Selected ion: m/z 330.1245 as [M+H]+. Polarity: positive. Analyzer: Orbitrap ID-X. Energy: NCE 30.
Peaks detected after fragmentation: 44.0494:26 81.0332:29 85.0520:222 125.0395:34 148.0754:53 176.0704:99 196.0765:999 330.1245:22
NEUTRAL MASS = 329.1176
FORMULA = C17H16FN3O3
SMILES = O=C(COc1ccccc1F)NCCn1cc(-c2ccoc2)cn1
